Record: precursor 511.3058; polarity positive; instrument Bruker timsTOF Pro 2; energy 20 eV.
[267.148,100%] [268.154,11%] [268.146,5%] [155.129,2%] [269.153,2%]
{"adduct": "[2M+Na]+", "neutral_mass": "244.1576", "formula": "C15H20N2O", "precursor_ion": "C30H40N4NaO2+", "fragments": "267.148 C15H20N2NaO+"}
